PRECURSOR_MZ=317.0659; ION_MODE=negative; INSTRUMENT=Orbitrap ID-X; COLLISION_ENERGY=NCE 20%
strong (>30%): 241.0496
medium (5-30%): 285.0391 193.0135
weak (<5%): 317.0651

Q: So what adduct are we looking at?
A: [M-H]-
Q: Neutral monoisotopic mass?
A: 318.0740
Q: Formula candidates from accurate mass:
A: C16H14O7 (-2.4 ppm), C12H19ClN4S2 (-2.5 ppm), C9H19FN2O5S2 (+3.9 ppm), C13H14F3N2O2P (-4.2 ppm), C12H22Cl2FO2P (+4.2 ppm); 39 CHNOPSFCl formulas within 5 ppm
Q: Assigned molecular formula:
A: C16H14O7
Q: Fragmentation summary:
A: 285.0391 C15H9O6-, 241.0496 C14H9O4-, 193.0135 C9H5O5-
Q: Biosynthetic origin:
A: Polyketides > Aromatic polyketides
Q: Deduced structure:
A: COC(=O)c1cc(O)cc(O)c1C(=O)c1c(O)cc(C)cc1O
Q: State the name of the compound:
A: methyl 2-(2,6-dihydroxy-4-methylbenzoyl)-3,5-dihydroxybenzoate
